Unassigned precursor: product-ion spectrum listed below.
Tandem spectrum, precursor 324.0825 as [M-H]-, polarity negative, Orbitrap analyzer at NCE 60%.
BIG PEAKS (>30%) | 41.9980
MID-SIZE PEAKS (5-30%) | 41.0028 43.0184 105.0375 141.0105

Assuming [M-H]-, what neutral mass results? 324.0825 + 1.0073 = 325.0898 Da.
Elemental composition C14H16FN3O3S (+0.4 ppm, RDBE 8), picked from 33 formulas within 5 ppm.
Explained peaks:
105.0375 C4H9OS-, loss of C10H6FN3O2
43.0184 C2H3O-, loss of C12H12FN3O2S
41.9980 CNO-, loss of C13H15FN2O2S; cyanate
41.0028 C2HO-, loss of C12H14FN3O2S
Proposed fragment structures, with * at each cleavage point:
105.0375 *SCCOCC
Best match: CCOCCSc1nnc(CNC(=O)c2ccc(F)cc2)o1 [C14H16FN3O3S]
